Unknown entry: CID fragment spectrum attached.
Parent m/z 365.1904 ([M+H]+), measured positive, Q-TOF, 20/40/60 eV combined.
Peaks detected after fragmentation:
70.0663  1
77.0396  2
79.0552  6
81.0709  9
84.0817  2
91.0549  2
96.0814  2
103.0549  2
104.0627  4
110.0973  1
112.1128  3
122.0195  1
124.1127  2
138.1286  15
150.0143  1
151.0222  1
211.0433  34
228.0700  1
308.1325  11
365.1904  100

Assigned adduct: [M+H]+. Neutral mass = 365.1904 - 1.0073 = 364.1831 Da.
Got 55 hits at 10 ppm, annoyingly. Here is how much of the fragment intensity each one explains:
C19H28N2O3S +2.9 ppm, 81%
C11H24N8O6 +3.4 ppm, 78%
C17H30F2N2S2 +3.5 ppm, 77%
C14H29ClN6OS +5.3 ppm, 77%
C20H21FN6 +5.4 ppm, 78%
Fragment-based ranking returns C19H28N2O3S; error = +2.9 ppm, RDBE = 7.
Given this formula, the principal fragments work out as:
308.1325 C16H22NO3S+, loss of C3H7N
211.0433 C10H11O3S+, loss of C9H18N2
138.1286 C9H16N+, loss of C10H13NO3S
104.0627 C8H8+, loss of C11H21N2O3S
81.0709 C6H9+, loss of C13H20N2O3S
79.0552 C6H7+, loss of C13H22N2O3S
The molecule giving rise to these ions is CCc1ccc(C(=O)NCC2CCCCN2C2CC2)cc1S(C)(=O)=O (C19H28N2O3S).
